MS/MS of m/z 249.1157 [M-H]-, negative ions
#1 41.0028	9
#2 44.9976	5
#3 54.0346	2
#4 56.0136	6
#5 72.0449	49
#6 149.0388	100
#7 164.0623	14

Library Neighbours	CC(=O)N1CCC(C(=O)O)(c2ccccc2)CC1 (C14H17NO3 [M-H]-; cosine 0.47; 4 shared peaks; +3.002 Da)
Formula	C12H15FN4O
Fragments	164.0623 C8H7FN3-; 72.0449 C3H6NO-; 56.0136 C2H2NO-; 41.0028 C2HO-
Smiles	Cn1c(NCCC(=O)NC)nc2ccc(F)cc21
Name	3-[(6-fluoro-1-methyl-1H-1,3-benzodiazol-2-yl)amino]-N-methylpropanamide
Instrument	Orbitrap ID-X
Collision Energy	60% (normalized)
